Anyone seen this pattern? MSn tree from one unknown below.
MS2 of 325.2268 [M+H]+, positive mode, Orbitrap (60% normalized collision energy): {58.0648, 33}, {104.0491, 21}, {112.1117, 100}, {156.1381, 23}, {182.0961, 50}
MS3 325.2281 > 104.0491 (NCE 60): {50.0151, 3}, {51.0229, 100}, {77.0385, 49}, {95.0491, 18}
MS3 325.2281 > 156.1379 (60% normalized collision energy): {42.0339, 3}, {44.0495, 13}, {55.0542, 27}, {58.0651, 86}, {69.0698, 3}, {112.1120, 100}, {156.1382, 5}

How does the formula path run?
C21H29N2O+ -(C14H23NO)-> C7H6N+
C21H29N2O+ -(C12H11N)-> C9H18NO+
Q: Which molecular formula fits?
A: C21H28N2O
Q: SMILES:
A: OC(CN1CCCCCC1)CN(c1ccccc1)c1ccccc1
Q: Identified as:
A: 1-(1-azepanyl)-3-(diphenylamino)-2-propanol
